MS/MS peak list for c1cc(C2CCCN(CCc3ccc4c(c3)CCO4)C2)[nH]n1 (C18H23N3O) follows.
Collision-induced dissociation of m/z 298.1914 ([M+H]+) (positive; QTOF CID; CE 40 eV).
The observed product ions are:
STRONG [above 30% of base peak]: 147.0811
MEDIUM [5-30%]: 91.0546; 107.0496; 119.0860
WEAK [below 5%]: 117.0704; 128.0623; 129.0699; 132.0577
Collision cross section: 172.5
